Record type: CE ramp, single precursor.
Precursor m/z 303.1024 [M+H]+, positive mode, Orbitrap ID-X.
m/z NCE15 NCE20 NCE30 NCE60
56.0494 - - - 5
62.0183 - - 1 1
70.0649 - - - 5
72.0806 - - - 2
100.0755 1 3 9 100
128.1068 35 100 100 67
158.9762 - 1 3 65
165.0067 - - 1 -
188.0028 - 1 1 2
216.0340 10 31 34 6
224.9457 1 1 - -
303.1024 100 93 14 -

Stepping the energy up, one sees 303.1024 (C14H21Cl2N2O+) lose its lead to 100.0755 (C5H10NO+).
Fragments	216.0340 C10H12Cl2N+, 158.9762 C7H5Cl2+, 128.1068 C7H14NO+, 100.0755 C5H10NO+
Formula	C14H20Cl2N2O
Smiles	O1CCN(CCCNCc2c(Cl)cccc2Cl)CC1
